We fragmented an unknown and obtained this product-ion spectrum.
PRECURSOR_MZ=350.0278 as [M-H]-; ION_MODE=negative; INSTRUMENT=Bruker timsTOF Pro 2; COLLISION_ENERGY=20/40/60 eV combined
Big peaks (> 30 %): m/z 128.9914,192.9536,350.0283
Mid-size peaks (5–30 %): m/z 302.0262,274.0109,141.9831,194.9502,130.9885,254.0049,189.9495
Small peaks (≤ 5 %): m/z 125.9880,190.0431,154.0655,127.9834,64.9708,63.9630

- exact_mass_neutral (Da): 351.0343
- The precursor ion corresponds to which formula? C13H14ClFNO5S-
- Which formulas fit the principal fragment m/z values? 302.0262 C12H13ClNO4S-, 192.9536 C6H3ClFO2S-, 128.9914 C6H3ClF-
- Identify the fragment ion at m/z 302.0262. C12H13ClNO4S-
- Predicted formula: C13H15ClFNO5S
- Which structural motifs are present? carboxylic acid; methoxy; sulfonamide; benzene ring; pyrrolidine; aryl fluoride; aryl chloride
- Compound: 1-(3-chloro-2-fluorobenzenesulfonyl)-2-(methoxymethyl)pyrrolidine-2-carboxylic acid
- Putative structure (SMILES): COCC1(C(=O)O)CCCN1S(=O)(=O)c1cccc(Cl)c1F
